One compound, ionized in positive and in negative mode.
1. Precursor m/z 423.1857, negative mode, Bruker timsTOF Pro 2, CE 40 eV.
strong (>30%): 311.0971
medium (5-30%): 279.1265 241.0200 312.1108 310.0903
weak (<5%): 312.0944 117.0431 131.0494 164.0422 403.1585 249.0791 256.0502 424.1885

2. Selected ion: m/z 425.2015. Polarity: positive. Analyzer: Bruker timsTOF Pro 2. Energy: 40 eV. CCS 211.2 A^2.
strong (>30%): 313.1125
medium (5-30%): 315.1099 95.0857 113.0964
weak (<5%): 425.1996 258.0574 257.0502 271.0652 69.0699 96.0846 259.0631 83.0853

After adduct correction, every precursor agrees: 424.1930 from 423.1857 as [M-H]-, 424.1942 from 425.2015 as [M+H]+.
{"formula": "C23H28N4O2S", "fragments": "from the [M+H]+ precursor, 313.1125 C16H17N4OS+, 113.0964 C7H13O+, 95.0857 C7H11+", "smiles": "C1(C(C)Sc2nc3nn(-c4ccccc4)c(=O)c-3c3n2CCCCC3)CCOCC1"}
